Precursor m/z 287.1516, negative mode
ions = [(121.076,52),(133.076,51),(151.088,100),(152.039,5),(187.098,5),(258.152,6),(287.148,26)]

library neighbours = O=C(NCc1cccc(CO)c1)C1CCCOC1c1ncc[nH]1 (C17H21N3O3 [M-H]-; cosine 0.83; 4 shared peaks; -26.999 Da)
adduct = [M-H]-
candidate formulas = C15H20N4O2 (+0.9 ppm), C15H28OS2 (+2.5 ppm), C14H24O6 (+5.5 ppm); 15 CHNOPSFCl formulas within 10 ppm
formula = C15H20N4O2
rdbe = 8
smiles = Cn1cccc1CNC(=O)C1CCCOC1c1ccn[nH]1
name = (2R,3R)-N-[(1-methyl-1H-pyrrol-2-yl)methyl]-2-(1H-pyrazol-5-yl)oxane-3-carboxamide
instrument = Bruker timsTOF Pro 2
collision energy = stepped 20/40/60 eV
ccs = 178.1
